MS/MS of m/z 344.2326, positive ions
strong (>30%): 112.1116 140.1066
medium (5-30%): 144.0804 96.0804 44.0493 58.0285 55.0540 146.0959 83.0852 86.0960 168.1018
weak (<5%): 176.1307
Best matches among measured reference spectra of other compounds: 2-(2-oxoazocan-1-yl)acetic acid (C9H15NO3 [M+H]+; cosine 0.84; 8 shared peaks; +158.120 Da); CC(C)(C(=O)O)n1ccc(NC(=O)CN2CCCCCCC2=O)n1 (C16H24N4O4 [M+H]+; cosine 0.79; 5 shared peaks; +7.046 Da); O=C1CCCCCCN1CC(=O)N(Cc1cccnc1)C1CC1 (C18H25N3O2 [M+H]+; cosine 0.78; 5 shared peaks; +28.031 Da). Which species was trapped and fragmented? [M+H]+. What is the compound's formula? C20H29N3O2. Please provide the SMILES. O=C1CCCCCCN1CC(=O)N1CCCCCC1c1ccncc1. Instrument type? Orbitrap ID-X. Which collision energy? NCE 60%.
